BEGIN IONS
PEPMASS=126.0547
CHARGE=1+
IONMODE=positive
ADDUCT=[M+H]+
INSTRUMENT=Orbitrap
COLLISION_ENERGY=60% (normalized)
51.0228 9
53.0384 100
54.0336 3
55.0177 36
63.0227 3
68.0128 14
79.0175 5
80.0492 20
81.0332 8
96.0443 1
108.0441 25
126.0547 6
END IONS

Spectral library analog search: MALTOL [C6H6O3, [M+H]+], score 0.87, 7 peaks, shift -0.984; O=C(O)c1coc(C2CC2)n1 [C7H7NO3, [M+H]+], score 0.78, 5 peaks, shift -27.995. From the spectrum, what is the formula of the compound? C6H7NO2. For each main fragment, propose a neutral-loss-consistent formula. 108.0441 C6H6NO+; 80.0492 C5H6N+; 79.0175 C5H3O+. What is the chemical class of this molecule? Pyridines and derivatives / Hydroxypyridines. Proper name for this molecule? 6-(hydroxymethyl)pyridin-3-ol. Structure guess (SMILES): c1cc(CO)ncc1O. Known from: Codonopsis pilosula.
